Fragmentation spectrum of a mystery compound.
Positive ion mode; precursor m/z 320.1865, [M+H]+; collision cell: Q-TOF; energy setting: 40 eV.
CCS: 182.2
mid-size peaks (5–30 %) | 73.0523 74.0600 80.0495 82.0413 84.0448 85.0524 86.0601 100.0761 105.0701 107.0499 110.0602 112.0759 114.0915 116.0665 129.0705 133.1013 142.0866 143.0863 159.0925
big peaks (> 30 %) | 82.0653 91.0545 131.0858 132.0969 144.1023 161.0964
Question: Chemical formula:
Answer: C18H25NO4
Question: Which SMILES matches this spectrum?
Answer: COC1CC(CO)N(C(=O)COc2ccc3c(c2)CCCC3)C1
